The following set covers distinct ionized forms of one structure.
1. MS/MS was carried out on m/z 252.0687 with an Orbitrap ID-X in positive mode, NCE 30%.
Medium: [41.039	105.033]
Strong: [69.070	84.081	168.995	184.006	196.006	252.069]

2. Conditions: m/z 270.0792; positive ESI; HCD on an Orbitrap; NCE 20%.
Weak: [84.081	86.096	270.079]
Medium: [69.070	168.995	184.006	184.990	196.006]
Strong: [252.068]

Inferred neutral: 269.0720 from 252.0687 as [M+H-H2O]+, 269.0719 from 270.0792 as [M+H]+
formula	C12H15NO4S
fragments	from the [M+H]+ precursor, 252.068 C12H14NO3S+, 196.006 C8H6NO3S+, 184.990 C7H5O4S+, 184.006 C7H6NO3S+, 69.070 C5H9+
smiles	O=C(O)c1ccccc1S(=O)(=O)N1CCCCC1
